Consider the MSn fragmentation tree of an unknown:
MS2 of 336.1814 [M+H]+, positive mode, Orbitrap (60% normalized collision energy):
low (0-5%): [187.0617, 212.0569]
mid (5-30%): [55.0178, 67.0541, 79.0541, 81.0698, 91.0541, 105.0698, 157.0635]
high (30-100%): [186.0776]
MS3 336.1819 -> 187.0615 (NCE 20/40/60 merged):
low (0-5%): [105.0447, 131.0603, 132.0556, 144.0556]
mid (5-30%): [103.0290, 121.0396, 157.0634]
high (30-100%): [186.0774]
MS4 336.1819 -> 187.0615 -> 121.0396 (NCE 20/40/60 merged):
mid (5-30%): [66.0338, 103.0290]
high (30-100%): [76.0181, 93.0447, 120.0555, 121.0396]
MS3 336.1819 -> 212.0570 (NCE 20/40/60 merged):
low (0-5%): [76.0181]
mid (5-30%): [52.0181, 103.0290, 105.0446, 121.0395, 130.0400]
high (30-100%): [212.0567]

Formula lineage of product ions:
C19H22N5O+ -(C9H16)-> C10H6N5O+
1. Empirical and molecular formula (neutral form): C19H21N5O
2. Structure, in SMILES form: c1cnc(-n2cccn2)c(-c2noc(C3CC3C3CCCCC3)n2)c1
